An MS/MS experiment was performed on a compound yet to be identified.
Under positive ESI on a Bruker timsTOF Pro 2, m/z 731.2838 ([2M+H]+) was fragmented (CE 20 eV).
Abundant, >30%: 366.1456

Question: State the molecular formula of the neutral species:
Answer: C20H19N3O4
Question: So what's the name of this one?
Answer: 6-[3-(3-methoxyphenyl)-1,2,4-oxadiazol-5-yl]-4-methyl-5-phenylmorpholin-3-one
Question: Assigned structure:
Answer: c1c(OC)cccc1-c1noc(C2OCC(=O)N(C)C2c2ccccc2)n1
